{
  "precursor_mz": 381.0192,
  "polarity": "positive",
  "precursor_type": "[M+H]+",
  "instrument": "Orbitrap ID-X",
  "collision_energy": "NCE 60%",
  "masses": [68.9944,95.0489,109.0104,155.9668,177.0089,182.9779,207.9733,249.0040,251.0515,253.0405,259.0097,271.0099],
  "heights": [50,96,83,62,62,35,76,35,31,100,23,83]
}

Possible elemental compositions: C11H11ClF5N2O3P (+0.9 ppm), C16H8ClF3N4S (+2.4 ppm), C9H15F6O3PS2 (+3.9 ppm), C9H12Cl2F2N4O6 (+4.5 ppm), C11H8F4N6OS2 (-4.7 ppm); 104 CHNOPSFCl formulas within 5 ppm
Molecular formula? C16H8ClF3N4S
Class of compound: Aryl thioethers
Annotated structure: FC(F)(F)c1nnc2c(Sc3ccccc3)nc3ccc(Cl)cc3n12
